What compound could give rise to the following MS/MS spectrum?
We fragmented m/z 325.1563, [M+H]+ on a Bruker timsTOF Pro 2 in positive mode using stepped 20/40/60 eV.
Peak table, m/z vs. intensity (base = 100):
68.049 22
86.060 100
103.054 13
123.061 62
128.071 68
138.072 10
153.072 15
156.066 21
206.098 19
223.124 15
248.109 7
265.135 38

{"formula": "C16H21FN2O4", "smiles": "COCc1cc(CNC(=O)C2CC(O)CN2C(C)=O)ccc1F"}
